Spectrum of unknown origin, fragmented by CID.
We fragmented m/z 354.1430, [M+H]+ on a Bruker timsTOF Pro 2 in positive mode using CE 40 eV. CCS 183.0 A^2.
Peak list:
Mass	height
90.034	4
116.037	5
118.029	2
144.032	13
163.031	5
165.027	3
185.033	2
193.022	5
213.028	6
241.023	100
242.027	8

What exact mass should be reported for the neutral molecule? 353.1351
MS2 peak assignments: 241.023 C10H4F3N2O2+, 213.028 C9H4F3N2O+, 116.037 C7H4N2+
Identify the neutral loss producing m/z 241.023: C7H15N
Best-fit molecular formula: C17H18F3N3O2
Double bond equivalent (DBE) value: 9
Which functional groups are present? amide, benzene ring, trifluoromethyl
Resolved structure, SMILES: FC(F)(F)c1nc(-c2ccc(C(=O)N(CC(C)C)C3CC3)cc2)no1
